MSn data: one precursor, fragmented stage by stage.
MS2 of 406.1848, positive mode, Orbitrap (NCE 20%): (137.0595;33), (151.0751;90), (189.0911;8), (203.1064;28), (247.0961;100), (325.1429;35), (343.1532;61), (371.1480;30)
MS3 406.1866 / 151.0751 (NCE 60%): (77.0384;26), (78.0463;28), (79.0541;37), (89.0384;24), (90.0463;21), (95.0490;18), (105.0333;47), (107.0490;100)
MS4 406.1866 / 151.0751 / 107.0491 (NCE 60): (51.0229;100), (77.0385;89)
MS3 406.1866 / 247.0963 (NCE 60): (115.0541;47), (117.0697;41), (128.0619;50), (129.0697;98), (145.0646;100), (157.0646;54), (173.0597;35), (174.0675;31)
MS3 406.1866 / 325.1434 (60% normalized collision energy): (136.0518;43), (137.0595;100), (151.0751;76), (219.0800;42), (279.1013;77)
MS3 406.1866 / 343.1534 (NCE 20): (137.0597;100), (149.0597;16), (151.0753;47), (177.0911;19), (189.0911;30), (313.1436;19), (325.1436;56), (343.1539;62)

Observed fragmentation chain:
C21H28NO7+, minus C12H17NO5 gives C9H11O2+, minus C2H4O gives C7H7O+
C21H28NO7+, minus C7H13NO3 gives C14H15O4+
C21H28NO7+, minus CH7NO3 gives C20H21O4+
C21H28NO7+, minus CH5NO2 gives C20H23O5+
{"adduct": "[M+NH4]+", "formula": "C21H24O7", "np_class": "Shikimates and Phenylpropanoids; Lignans", "smiles": "COc1cc(CC2(O)C(=O)OCC2Cc2ccc(OC)c(OC)c2)ccc1O", "name": "Trachelogenin"}
